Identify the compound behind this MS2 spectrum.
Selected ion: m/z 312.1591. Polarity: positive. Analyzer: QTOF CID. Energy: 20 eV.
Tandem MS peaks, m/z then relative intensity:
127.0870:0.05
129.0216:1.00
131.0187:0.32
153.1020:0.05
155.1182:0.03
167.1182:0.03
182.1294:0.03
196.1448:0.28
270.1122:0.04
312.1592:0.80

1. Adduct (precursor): [M+H]+
2. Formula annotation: C14H22ClN5O
3. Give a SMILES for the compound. CC(C)N1C(=O)NC2CN(Cc3c(Cl)cnn3C)CCC21
